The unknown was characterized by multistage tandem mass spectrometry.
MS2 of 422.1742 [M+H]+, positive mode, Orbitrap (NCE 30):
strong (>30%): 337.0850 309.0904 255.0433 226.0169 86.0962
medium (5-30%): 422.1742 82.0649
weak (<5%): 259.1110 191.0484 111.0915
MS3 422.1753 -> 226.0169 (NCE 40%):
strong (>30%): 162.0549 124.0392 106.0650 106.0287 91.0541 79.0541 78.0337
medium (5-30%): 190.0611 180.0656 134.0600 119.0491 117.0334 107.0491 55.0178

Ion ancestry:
C20H28N3O5S+ -(C11H20N2O)-> C9H8NO4S+
Formula	C20H27N3O5S
Smiles	CC1Oc2ccc(S(=O)(=O)N3CCC(C(=O)NC4CCCC4)CC3)cc2NC1=O
